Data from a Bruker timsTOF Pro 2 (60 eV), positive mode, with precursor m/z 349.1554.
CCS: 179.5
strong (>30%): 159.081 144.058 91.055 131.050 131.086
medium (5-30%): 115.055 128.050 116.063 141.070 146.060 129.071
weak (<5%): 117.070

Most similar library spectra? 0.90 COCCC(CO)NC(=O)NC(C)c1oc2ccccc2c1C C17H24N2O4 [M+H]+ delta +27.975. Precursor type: [M+H]+. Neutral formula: C21H20N2O3. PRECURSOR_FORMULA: C21H21N2O3+. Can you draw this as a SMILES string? c1cccc2c1C(C(=O)NC(C)c1oc3ccccc3c1C)CC(=O)N2. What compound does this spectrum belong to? N-[1-(3-methyl-1-benzofuran-2-yl)ethyl]-2-oxo-1,2,3,4-tetrahydroquinoline-4-carboxamide.
